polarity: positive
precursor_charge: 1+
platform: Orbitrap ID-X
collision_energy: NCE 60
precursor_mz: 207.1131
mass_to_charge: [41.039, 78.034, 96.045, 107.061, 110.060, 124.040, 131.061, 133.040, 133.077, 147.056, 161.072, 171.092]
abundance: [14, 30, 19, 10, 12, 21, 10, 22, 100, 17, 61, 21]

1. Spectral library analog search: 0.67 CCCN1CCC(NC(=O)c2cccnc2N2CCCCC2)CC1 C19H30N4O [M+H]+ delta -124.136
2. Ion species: [M+H]+
3. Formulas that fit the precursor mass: C11H14N2O2 (+1.4 ppm), C8H15FN2O3 (-4.1 ppm)
4. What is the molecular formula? C11H14N2O2
5. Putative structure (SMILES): C1CCN(c2ncccc2C(=O)O)CC1
6. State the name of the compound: 2-Piperidinonicotinic acid
